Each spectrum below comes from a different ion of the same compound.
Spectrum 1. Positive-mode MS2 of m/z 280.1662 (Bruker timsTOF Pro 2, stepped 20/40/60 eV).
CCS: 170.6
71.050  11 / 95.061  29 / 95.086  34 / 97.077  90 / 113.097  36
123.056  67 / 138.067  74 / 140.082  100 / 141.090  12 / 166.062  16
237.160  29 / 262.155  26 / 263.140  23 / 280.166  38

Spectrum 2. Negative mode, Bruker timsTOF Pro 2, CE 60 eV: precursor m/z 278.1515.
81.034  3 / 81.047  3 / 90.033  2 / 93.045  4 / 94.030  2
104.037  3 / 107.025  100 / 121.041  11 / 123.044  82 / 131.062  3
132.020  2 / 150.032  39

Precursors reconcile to 279.1589 from 280.1662 as [M+H]+; 279.1588 from 278.1515 as [M-H]-.
{"formula": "C14H21N3O3", "fragments": "from the [M+H]+ precursor, 140.082 C6H10N3O+; 138.067 C6H8N3O+; 123.056 C6H7N2O+; 113.097 C7H13O+; 97.077 C5H9N2+", "smiles": "c1(NC(=O)C2CCCOC2CC)cc(C(N)=O)n(C)c1"}
